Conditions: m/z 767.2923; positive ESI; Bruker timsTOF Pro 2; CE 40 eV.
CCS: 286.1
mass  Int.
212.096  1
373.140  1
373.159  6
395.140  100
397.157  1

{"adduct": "[2M+Na]+", "formula": "C20H24N2O3S"}
